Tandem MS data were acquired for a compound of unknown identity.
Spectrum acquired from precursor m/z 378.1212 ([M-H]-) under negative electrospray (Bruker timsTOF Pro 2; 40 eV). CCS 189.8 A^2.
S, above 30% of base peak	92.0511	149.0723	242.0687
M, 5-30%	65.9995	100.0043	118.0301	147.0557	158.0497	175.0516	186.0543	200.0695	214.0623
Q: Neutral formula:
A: C19H17N5O4
Q: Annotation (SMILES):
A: O=C(O)CNC(=O)c1ccc(NC(=O)c2cn(Cc3ccccc3)nn2)cc1
